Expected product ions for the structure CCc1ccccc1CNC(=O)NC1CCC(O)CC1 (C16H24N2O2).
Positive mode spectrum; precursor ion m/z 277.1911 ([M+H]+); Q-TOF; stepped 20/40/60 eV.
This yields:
**+++ [above 30% of base peak]** 277.192 119.086 91.055
**++ [5-30%]** 117.071 115.055 104.063 103.055 77.040
